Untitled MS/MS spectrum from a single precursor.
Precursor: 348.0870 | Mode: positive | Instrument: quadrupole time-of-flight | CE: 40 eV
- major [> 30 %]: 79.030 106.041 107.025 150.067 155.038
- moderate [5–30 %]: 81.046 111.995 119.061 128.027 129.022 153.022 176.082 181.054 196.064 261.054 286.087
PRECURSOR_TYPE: [M+H]+
Which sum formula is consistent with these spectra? C15H14ClN5O3
Report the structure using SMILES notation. c1(C(=O)O)cnc(C(=O)N2CCN(c3ccc(Cl)cn3)CC2)cn1
